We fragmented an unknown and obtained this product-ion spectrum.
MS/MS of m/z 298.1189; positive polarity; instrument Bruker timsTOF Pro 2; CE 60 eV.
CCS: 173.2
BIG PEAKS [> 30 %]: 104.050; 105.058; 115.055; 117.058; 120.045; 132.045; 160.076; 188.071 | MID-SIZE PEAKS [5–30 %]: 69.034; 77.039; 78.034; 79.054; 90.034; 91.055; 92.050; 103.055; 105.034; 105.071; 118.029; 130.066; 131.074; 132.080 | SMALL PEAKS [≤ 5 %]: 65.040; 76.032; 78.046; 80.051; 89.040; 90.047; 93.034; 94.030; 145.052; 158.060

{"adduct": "[M+H]+", "fragments": "188.071 C11H10NO2+; 160.076 C10H10NO+; 104.050 C7H6N+", "formula": "C16H15N3O3", "smiles": "O=C(Nc1ncccc1O)c1ccc(N2CCCC2=O)cc1"}
